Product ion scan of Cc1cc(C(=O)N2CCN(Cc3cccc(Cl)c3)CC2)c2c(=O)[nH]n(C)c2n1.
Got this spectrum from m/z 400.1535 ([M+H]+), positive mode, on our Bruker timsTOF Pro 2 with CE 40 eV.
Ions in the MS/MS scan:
m/z: 84.069 125.016 162.067 189.078 190.063 208.075 231.089 233.104 245.104 259.120 274.131 400.154
height: 103 999 213 180 431 67 79 510 87 112 390 181
annotation: [C4H8N2+] [C7H6Cl+] - - - - [C11H11N4O2+] - [C12H13N4O2+] [C13H15N4O2+] [C13H16N5O2+] [C20H23ClN5O2+]
